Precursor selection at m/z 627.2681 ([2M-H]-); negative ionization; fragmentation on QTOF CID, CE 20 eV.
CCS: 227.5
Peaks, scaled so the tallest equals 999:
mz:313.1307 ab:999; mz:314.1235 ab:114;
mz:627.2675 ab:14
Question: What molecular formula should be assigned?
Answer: C16H18N4O3
